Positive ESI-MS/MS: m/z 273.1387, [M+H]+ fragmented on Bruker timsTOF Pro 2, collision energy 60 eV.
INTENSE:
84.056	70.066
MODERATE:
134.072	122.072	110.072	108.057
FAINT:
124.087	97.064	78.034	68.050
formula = C11H20N4O2S
groups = sulfonamide, pyrrolidine
name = 4-methyl-3-[1-(2-methylpropanesulfonyl)pyrrolidin-2-yl]-4H-1,2,4-triazole
smiles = n1cn(C)c(C2CCCN2S(=O)(=O)CC(C)C)n1
